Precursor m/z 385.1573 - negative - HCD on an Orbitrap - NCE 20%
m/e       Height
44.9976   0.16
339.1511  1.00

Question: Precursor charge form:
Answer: [M+HCOO]-
Question: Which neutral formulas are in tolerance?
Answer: C20H21FN2O2 (+1.1 ppm), C15H24F4N2S (-1.6 ppm), C10H19F3N8O2 (+2.3 ppm), C15H22ClFN6 (+3.7 ppm), C23H20N2O (+4.5 ppm); 24 CHNOPSFCl formulas within 5 ppm
Question: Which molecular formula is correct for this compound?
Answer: C20H21FN2O2
Question: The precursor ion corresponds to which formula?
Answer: C21H22FN2O4-
Question: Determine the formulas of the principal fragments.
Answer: 339.1511 C20H20FN2O2-
Question: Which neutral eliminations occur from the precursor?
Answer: CH2O2 (formic acid from the adduct) to 339.1511
Question: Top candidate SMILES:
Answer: Cc1ccc(CN2CC(C(=O)CNc3ccc(F)cc3)CC2=O)cc1
